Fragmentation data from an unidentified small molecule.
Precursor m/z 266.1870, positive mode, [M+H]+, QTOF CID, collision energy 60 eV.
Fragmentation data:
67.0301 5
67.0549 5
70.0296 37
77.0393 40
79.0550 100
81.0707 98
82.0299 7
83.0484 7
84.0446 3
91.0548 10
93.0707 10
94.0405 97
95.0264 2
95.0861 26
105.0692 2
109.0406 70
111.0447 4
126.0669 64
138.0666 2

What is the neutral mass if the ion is [M+H]+? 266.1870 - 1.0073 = 265.1797 Da.
Q: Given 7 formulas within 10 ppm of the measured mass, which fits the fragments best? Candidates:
C11H24FN3O3 -1.7 ppm, 53%
C14H23N3O2 +2.6 ppm, 100%
C7H20FN9O +8.4 ppm, 58%
The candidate C14H23N3O2 wins on explained fragment intensity; error +2.6 ppm, RDBE 5.
Which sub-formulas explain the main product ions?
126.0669 C5H8N3O+, loss of C9H16O
109.0406 C5H5N2O+, loss of C9H19NO
95.0861 C7H11+, loss of C7H13N3O2
94.0405 C4H4N3+, loss of C10H20O2
93.0707 C7H9+, loss of C7H15N3O2
91.0548 C7H7+, loss of C7H17N3O2
81.0707 C6H9+, loss of C8H15N3O2
79.0550 C6H7+, loss of C8H17N3O2
70.0296 C3H4NO+, loss of C11H20N2O
Proposed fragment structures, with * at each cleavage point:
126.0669 *Nc1nccc(OC)n1
109.0406 *c1nccc(OC)n1
95.0861 *C(*)C1CCCCC1
94.0405 *Nc1nccc(*)n1
The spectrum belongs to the C14H23N3O2 compound COc1ccnc(NC(CCO)C2CCCCC2)n1.
